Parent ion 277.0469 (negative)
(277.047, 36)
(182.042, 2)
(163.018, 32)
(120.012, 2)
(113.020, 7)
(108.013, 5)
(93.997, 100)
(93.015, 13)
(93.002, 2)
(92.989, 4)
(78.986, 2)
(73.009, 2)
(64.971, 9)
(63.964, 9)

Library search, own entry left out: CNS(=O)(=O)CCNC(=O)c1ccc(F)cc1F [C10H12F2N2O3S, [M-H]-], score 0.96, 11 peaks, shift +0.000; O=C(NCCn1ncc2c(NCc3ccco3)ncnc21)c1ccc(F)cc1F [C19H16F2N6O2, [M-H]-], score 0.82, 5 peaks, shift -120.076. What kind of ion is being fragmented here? [M-H]-. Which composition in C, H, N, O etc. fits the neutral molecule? C10H12F2N2O3S. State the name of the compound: 2,5-difluoro-N-[2-(methylsulfamoyl)ethyl]benzamide. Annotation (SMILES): CNS(=O)(=O)CCNC(=O)c1cc(F)ccc1F. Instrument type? Bruker timsTOF Pro 2. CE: 20/40/60 eV combined. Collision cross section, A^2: 155.2.
